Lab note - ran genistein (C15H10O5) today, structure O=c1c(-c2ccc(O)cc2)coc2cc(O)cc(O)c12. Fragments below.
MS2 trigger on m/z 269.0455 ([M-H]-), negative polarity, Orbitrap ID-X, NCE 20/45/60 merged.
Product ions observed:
63.0235 (12, C5H3-), 65.0028 (8), 91.0184 (5, C6H3O-), 107.0134 (5), 132.0212 (4, C8H4O2-), 133.0291 (15, C8H5O2-), 135.0447 (7, C8H7O2-), 159.0447 (4), 180.0576 (3), 181.0652 (4), 183.0444 (3), 269.0445 (100, C15H9O5-)
